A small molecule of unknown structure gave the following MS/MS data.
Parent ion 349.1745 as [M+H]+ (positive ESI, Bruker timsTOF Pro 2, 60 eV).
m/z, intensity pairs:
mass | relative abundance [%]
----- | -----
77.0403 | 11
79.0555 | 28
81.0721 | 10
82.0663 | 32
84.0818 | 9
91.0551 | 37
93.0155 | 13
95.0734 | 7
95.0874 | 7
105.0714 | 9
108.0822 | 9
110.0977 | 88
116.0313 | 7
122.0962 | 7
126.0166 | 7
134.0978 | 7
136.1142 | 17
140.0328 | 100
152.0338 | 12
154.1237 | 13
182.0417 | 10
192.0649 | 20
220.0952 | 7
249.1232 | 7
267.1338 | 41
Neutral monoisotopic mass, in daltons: 348.1661
How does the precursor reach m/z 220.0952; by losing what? C6H11NO2
Which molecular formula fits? C16H23F3N2O3
Structural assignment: O=C(C1CCC1)N1CCC(C2OCCC2NC(=O)C(F)(F)F)CC1
Compound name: rac-N-[(2R,3S)-2-(1-cyclobutanecarbonylpiperidin-4-yl)oxolan-3-yl]-2,2,2-trifluoroacetamide
